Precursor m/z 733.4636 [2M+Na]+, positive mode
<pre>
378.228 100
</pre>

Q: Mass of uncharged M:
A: 355.2372
Q: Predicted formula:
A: C20H29N5O
Q: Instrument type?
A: Bruker timsTOF Pro 2
Q: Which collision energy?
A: 60 eV
Q: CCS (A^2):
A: 275.0
